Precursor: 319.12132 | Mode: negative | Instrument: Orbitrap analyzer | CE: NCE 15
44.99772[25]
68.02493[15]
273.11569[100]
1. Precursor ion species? [M+HCOO]-
2. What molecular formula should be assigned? C14H15FN4O
3. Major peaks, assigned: 273.11569 C14H14FN4O-; 68.02493 C2H2N3-
4. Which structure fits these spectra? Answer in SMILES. Cc1cc(C(=O)NC2CC(n3cncn3)C2)ccc1F
